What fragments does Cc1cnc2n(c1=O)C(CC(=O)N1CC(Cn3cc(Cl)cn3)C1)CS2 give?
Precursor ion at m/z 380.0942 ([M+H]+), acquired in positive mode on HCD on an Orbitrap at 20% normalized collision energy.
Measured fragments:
136.075 (42) (C8H10NO+), 172.063 (62) (C7H11ClN3+), 173.047 (33), 198.043 (82) (C8H9ClN3O+), 209.038 (170) (C9H9N2O2S+), 238.074 (336) (C11H13ClN3O+), 270.046 (26) (C11H13ClN3OS+), 380.094 (999) (C16H19ClN5O2S+)
